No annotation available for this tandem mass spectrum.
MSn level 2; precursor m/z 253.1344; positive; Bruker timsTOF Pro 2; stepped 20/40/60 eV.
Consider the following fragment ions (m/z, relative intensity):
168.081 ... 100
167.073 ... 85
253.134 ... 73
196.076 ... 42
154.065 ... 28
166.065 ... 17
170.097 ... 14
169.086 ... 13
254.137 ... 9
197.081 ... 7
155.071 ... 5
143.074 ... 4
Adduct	[M+H]+
Neutral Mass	252.1263
Precursor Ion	C16H17N2O+
Fragments	196.076 C13H10NO+, 170.097 C12H12N+, 168.081 C12H10N+, 167.073 C12H9N+, 166.065 C12H8N+, 154.065 C11H8N+, 143.074 C10H9N+
Formula	C16H16N2O
Rdbe	10
Groups	amide; benzene ring; pyridine
Name	rac-(1R,2R)-N-cyclopropyl-2-(quinolin-4-yl)cyclopropane-1-carboxamide
Smiles	O=C(NC1CC1)C1CC1c1ccnc2ccccc12
